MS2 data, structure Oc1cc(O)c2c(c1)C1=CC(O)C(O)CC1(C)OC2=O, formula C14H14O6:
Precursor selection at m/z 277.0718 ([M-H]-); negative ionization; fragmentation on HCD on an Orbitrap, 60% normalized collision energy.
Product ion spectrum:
245.045: 27 C13H9O5-, 227.035: 20 C13H7O4-, 197.060: 23 C13H9O2-, 175.076: 15 C11H11O2-, 173.061: 100 C11H9O2-, 172.053: 30 C11H8O2-, 171.045: 18 C11H7O2-, 158.037: 15 C10H6O2-, 153.071: 15, 147.081: 15 C10H11O-, 145.066: 63 C10H9O-, 131.050: 27 C9H7O-, 130.042: 17 C9H6O-, 129.071: 31 C10H9-, 59.013: 16 C2H3O2-, 41.003: 63 C2HO-
